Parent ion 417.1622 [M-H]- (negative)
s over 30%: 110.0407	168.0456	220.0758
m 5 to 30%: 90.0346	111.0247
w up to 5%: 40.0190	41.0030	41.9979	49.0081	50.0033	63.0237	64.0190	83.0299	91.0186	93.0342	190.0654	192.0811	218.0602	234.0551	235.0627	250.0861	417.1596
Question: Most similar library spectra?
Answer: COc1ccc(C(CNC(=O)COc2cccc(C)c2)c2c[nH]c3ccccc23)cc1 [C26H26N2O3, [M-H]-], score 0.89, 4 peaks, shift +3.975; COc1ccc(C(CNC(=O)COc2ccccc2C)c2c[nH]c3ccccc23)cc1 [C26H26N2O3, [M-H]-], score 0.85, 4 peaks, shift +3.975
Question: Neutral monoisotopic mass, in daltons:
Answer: 418.1693
Question: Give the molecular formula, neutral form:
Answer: C25H23FN2O3
Question: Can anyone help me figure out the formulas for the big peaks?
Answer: 220.0758 C15H10NO-; 168.0456 C11H6NO-; 111.0247 C6H4FO-; 91.0186 C6H3O-; 50.0033 C3N-; 41.0030 C2HO-
Question: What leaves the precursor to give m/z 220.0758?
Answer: C10H12FNO2
Question: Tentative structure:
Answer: COc1ccc(C(CNC(=O)COc2ccc(F)cc2)c2c[nH]c3ccccc23)cc1
Question: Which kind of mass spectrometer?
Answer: Orbitrap ID-X, MSn scans merged into one pseudo-MS2
Question: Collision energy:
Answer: merged NCE 20/30/40/60
